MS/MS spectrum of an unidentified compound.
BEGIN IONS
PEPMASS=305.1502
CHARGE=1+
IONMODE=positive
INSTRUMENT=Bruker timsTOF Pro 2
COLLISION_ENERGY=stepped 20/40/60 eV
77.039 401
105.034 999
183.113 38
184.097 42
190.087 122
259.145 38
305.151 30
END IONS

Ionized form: [M+H]+
What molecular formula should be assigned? C16H20N2O4
Detected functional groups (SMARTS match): carboxylic acid, amide, benzene ring
Which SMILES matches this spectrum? c1cccc(C(=O)NCCCC(=O)NC(C(=O)O)C2CC2)c1
Identity: 2-cyclopropyl-2-[4-(phenylformamido)butanamido]acetic acid
